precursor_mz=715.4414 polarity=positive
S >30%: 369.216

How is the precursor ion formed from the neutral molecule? [2M+Na]+. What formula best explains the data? C20H30N2O3. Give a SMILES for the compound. CN(CC1CC(O)C1)C(=O)NCc1ccc(OC2CCCCC2)cc1. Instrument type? Bruker timsTOF Pro 2. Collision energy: 40 eV. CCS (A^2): 276.8.
